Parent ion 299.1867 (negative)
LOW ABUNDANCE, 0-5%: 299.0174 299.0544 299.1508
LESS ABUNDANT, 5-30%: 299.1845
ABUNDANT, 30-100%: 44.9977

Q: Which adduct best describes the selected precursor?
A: [M+HCOO]-
Q: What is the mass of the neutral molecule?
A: 254.1882
Q: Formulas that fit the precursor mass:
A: C15H26O3 (+1.2 ppm)
Q: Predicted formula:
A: C15H26O3
Q: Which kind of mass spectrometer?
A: Orbitrap ID-X
Q: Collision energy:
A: 15% (normalized)
